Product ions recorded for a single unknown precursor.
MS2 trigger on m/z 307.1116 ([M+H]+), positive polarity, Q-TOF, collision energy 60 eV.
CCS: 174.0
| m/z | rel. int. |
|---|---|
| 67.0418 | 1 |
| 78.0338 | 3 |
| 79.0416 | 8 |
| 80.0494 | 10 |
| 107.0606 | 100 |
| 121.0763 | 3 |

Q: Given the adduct [M+H]+, what is the neutral mass? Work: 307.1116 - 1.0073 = 306.1043 Da.
Q: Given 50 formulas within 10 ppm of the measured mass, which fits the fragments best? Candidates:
C15H18N2O3S +1.7 ppm, 100%
C16H11FN6 +4.6 ppm, 100%
C11H18N2O8 -6.5 ppm, 100%
The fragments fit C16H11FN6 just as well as C15H18N2O3S, but the true formula is C15H18N2O3S (+1.7 ppm, RDBE 8).
Product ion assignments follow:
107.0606 C6H7N2+, loss of C9H12O3S
80.0494 C5H6N+, loss of C10H13NO3S
79.0416 C5H5N+, loss of C10H14NO3S
78.0338 C5H4N+, loss of C10H15NO3S
On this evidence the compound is 4-ethoxy-N-ethyl-N-(pyridin-3-yl)benzene-1-sulfonamide (C15H18N2O3S), SMILES CCOc1ccc(S(=O)(=O)N(CC)c2cccnc2)cc1.
